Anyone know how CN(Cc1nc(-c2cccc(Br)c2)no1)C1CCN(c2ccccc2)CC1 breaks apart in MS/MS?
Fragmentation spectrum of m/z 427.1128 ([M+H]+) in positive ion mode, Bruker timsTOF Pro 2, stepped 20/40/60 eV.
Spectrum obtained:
strong (>30%): 160.113
medium (5-30%): 104.050 106.066 132.081 158.097 203.155 427.114
weak (<5%): 84.081
CCS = 185.7
